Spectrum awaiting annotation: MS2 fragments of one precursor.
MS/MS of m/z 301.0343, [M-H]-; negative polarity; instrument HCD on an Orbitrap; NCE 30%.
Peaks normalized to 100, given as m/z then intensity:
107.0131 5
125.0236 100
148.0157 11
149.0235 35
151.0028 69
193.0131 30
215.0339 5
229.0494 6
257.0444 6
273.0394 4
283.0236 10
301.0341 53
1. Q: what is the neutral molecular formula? C15H10O7
2. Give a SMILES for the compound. O=c1c(O)c(-c2c(O)cccc2O)oc2cc(O)cc(O)c12
3. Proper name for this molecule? Viscidulin I
